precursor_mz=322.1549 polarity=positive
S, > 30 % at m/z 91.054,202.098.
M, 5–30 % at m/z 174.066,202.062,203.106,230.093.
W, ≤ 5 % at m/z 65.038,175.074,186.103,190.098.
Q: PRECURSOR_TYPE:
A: [M+H]+
Q: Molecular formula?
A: C19H19N3O2
Q: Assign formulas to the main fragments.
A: 230.093 C12H12N3O2+; 202.098 C11H12N3O+; 202.062 C10H8N3O2+; 174.066 C9H8N3O+; 91.054 C7H7+
Q: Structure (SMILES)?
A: CCn1ccnc(Nc2ccc(OCc3ccccc3)cc2)c1=O
Q: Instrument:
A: Orbitrap ID-X
Q: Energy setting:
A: 60% (normalized)
